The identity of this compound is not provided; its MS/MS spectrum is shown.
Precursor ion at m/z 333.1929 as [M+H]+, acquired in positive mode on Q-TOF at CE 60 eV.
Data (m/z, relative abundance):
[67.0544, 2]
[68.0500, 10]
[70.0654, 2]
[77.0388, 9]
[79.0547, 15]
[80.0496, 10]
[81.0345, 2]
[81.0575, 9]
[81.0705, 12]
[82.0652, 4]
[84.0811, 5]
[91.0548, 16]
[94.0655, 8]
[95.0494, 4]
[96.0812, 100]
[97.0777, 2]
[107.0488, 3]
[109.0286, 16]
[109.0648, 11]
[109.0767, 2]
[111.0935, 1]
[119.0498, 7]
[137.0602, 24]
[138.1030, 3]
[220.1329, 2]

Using [M+H]+, the arithmetic 333.1929 - 1.0073 gives 332.1856 Da for M.
My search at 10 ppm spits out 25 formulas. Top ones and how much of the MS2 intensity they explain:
C10H24N10OS +0.3 ppm, 100%
C17H24N4O3 +2.4 ppm, 100%
C11H25N8O2P +5.5 ppm, 100%
C10H21FN10O2 +7.0 ppm, 100%
C12H22F2N8O -8.6 ppm, 100%
Equal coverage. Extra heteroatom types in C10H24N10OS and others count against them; C17H24N4O3 stands (+2.4 ppm, RDBE 8).
Identify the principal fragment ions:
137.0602 C8H9O2+, loss of C9H16N4O
96.0812 C6H10N+, loss of C11H15N3O3
91.0548 C7H7+, loss of C10H18N4O3
81.0705 C6H9+, loss of C11H16N4O3
79.0547 C6H7+, loss of C11H18N4O3
Explained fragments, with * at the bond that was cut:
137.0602 *C(=O)c1occc1C(C)C
96.0812 *CN1CCCC(*)C1
What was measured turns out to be Cc1nc(CN2CCCC(NC(=O)c3occc3C(C)C)C2)no1, i.e. C17H24N4O3.
